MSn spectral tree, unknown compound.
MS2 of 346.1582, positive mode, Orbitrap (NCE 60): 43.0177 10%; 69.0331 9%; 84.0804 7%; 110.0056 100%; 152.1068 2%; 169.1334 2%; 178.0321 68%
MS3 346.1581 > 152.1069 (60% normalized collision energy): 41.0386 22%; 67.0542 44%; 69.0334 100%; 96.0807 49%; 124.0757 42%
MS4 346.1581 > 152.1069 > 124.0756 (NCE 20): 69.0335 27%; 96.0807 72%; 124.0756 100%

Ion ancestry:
C18H24N3O2S+ -(C9H10N2OS)-> C9H14NO+ -(C2H4)-> C7H10NO+
{"adduct": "[M+H]+", "formula": "C18H23N3O2S", "smiles": "Cc1oc(-c2ccsc2)nc1CN1CCC(N2CCCC2=O)CC1"}
